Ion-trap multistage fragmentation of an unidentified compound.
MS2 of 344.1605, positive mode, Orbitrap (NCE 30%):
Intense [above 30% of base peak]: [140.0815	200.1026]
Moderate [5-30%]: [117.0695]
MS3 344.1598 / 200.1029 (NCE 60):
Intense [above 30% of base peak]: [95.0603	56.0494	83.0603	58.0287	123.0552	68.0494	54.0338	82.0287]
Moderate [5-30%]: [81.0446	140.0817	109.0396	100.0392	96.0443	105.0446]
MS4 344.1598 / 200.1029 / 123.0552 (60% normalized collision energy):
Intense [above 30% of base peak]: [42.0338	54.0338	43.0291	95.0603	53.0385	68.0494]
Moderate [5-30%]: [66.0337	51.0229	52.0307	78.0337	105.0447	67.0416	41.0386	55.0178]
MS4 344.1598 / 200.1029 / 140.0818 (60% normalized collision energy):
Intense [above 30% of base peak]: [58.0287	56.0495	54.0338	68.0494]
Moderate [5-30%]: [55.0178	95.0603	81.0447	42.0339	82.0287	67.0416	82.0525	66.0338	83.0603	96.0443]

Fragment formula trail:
C18H22N3O4+, minus C10H8O gives C8H14N3O3+, minus C2H7NO2 gives C6H7N2O+
C18H22N3O4+, minus C10H8O gives C8H14N3O3+, minus C2H4O2 gives C6H10N3O+
Question: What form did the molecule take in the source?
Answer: [M+H]+
Question: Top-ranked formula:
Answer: C18H21N3O4
Question: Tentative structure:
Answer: COC(=O)C(Cc1c[nH]n(C)c1=O)NC(=O)C1Cc2ccccc2C1
